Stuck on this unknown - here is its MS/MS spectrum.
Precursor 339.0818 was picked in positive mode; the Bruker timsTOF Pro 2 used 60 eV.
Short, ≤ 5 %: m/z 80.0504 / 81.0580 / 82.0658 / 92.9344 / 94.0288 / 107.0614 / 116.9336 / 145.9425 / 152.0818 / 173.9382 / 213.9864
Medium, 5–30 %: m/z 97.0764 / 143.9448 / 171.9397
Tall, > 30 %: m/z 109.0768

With [M+H]+ as the ion type, we get M = 339.0818 - 1.0073 = 338.0745.
Allowing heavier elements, C14H19BrN4O fits at +0.9 ppm (RDBE 7).
Which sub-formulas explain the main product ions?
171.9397 C5H3BrNO+, loss of C9H17N3
143.9448 C4H3BrN+, loss of C10H17N3O
109.0768 C6H9N2+, loss of C8H11BrN2O
97.0764 C5H9N2+, loss of C9H11BrN2O
Pieces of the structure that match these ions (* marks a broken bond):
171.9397 *C(=O)c1cc(Br)cn1*
143.9448 *c1cc(Br)cn1*
109.0768 *Cc1cnn(C)c1C
97.0764 *c1cnn(C)c1C
Formula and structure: C14H19BrN4O; Cc1c(CNC(=O)c2cc(Br)cn2C(C)C)cnn1C
